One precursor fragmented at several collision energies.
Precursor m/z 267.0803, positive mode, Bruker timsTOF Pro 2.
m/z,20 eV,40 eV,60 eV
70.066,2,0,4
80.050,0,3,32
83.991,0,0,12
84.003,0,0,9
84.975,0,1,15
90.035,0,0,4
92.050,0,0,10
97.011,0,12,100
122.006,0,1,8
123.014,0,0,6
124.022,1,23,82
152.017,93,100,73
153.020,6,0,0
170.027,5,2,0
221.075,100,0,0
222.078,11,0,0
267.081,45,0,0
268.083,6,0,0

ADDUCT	[M+H]+
FRAGMENTS	221.075 C11H13N2OS+, 152.017 C7H6NOS+, 124.022 C6H6NS+, 83.991 C3H2NS+, 80.050 C5H6N+
FORMULA	C12H14N2O3S
SMILES	O=C(O)C1CCCN1C(=O)c1csc(C2CC2)n1
